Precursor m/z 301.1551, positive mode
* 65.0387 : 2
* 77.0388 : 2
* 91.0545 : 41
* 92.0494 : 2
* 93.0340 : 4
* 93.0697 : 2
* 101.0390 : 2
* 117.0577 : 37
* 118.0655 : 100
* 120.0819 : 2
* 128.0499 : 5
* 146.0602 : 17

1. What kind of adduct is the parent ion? [M+H]+
2. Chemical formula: C17H20N2O3
3. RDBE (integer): 9
4. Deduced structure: O=C(NC1C2CCC(C2)C1C(=O)O)C1CC1c1cccnc1
5. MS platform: Bruker timsTOF Pro 2
6. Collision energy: 60 eV
7. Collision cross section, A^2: 175.0
